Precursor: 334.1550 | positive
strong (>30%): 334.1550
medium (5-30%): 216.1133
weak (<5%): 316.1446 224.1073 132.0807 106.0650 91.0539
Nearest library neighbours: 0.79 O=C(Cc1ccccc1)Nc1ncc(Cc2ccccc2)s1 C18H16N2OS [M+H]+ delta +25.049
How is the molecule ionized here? [M+H]+
Neutral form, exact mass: 333.1477
Proposed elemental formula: C20H19N3O2
Exercise: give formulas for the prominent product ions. 316.1446 C20H18N3O+, 216.1133 C12H14N3O+
Propose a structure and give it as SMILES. Cc1ccc(Oc2ccc(N(C)C(=O)Cc3ccccc3)cc2)nn1
Which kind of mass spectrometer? Orbitrap ID-X
Collision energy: NCE 20
